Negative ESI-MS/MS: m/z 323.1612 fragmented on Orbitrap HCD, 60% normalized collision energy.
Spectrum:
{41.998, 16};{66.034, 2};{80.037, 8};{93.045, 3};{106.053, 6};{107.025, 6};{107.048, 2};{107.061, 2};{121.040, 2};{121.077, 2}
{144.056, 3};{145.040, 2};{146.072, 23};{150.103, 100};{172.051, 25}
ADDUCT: [M-H]-
FORMULA: C17H20N6O
GROUPS: urea, pyridine, piperidine, imidazole, pyrazole
SMILES: Cc1cc(NC(=O)N2CCCC(c3cn[nH]c3)C2)cn2ccnc12
